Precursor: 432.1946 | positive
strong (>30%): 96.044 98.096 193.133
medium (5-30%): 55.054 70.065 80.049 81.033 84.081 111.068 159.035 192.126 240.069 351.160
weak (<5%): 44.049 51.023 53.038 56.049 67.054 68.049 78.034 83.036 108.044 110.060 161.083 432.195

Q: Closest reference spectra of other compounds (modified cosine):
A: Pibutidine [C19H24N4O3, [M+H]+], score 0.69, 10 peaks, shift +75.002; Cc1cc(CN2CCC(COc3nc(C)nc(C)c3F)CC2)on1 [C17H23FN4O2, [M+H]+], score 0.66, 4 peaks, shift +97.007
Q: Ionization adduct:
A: [M+H]+
Q: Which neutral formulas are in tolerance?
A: C25H25F4NO (+0.2 ppm), C22H29N3O4S (-1.3 ppm), C30H25NO2 (-2.8 ppm); 68 CHNOPSFCl formulas within 5 ppm
Q: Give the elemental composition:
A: C22H29N3O4S
Q: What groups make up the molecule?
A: amide, tertiary amine, pyridine, piperidine, furan
Q: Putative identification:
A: lafutidine
Q: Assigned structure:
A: C1CCCCN1Cc1ccnc(OCC=CCNC(=O)C[S+]([O-])Cc2ccco2)c1
Q: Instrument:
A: Orbitrap ID-X, MSn scans merged into one pseudo-MS2
Q: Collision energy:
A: stepped or merged NCE 20/30/40/60
